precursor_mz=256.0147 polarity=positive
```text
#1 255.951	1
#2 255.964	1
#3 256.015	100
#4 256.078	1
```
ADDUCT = [M+H]+
FORMULA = C9H7Cl2N5
INSTRUMENT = Orbitrap ID-X
COLLISION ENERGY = NCE 15%
